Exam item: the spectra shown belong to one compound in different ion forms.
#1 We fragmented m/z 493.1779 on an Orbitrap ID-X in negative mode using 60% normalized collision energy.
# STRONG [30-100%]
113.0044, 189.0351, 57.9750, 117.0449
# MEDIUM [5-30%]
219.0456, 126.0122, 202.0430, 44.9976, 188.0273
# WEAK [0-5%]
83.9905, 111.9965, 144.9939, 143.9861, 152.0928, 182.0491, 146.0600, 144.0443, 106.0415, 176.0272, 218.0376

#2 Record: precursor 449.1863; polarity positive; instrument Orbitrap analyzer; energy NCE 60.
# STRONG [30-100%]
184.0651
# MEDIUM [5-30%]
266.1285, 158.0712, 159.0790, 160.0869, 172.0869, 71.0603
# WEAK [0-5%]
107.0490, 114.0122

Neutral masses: 448.1797 from 493.1779 as [M+HCOO]-, 448.1790 from 449.1863 as [M+H]+.
1. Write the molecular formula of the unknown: C22H24N8OS
2. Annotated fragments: from the [M+H]+ precursor, 266.1285 C16H16N3O+; 184.0651 C6H10N5S+; 160.0869 C9H10N3+; 159.0790 C9H9N3+; 158.0712 C9H8N3+
3. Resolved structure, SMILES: CN(C)c1nc(N)nc(CSc2nnc(CCc3ccccc3O)n2-c2ccccc2)n1
